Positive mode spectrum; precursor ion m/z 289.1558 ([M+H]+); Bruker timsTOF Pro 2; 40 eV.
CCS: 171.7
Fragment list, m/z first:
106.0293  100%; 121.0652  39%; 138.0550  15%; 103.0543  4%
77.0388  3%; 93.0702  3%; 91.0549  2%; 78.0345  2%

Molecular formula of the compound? C16H20N2O3. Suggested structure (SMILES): COC(=O)c1cc(CN(C)C(C)c2cccc(O)c2)c[nH]1. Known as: methyl 4-({[1-(3-hydroxyphenyl)ethyl](methyl)amino}methyl)-1H-pyrrole-2-carboxylate.
